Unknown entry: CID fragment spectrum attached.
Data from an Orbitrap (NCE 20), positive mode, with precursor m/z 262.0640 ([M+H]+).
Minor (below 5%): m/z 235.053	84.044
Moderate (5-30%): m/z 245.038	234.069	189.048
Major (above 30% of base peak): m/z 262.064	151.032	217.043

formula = C12H11N3O2S
smiles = O=C1CCC(Nc2nc3ccccc3s2)C(=O)N1
